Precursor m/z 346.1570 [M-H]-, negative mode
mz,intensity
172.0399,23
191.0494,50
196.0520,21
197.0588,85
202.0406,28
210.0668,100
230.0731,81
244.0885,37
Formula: C18H22FN3O3
Smiles: CCn1cc(C(=O)O)c(=O)c2c(N)c(F)c(NC3CCCCC3)cc21
Instrument: Orbitrap ID-X
Collision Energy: NCE 60
